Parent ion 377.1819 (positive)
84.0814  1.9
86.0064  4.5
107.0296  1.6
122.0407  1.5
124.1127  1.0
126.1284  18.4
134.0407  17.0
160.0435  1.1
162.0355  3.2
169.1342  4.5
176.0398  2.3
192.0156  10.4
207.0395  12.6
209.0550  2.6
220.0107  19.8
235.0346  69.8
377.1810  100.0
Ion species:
[M+H]+
Molecular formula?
C19H25FN4OS
Functional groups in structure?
amide, tertiary amine, thioether, benzene ring, piperidine, imidazole, aryl fluoride
SMILES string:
C1CN(CCC)CCC1NC(=O)c1cnc(SC)n1-c1ccc(F)cc1
Instrument:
Bruker timsTOF Pro 2
CE:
stepped 20/40/60 eV
Collision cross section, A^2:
187.0
